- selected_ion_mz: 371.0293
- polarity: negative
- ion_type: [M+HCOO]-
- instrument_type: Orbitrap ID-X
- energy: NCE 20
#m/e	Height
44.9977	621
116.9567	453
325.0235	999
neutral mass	326.0314
precursor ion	C15H16ClN2O3S2-
fragments	325.0235 C14H14ClN2OS2-, 116.9567 C4H2ClS-
neutral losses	CH2O2 (formic acid from the adduct) to 325.0235
formula	C14H15ClN2OS2
rdbe	8
groups	amide; tertiary amine; pyrrolidine; thiophene; aryl chloride
smiles	Clc1ccc(C(=O)NC2CCN(Cc3ccsc3)C2)s1
